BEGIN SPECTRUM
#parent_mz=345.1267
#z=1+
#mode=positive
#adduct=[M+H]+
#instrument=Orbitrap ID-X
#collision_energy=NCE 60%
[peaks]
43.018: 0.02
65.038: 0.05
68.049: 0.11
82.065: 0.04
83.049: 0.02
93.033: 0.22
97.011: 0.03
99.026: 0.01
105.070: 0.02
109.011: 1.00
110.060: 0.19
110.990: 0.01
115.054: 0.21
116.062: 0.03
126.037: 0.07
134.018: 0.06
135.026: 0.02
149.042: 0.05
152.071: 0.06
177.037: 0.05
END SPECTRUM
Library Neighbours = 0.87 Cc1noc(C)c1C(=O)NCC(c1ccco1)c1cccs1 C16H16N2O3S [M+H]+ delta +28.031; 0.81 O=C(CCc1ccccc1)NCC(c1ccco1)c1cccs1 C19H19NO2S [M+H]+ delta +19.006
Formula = C18H20N2O3S
Groups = amide; furan; thiophene
Smiles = Cc1noc(C)c1CCC(=O)NCC(c1ccsc1)c1ccco1
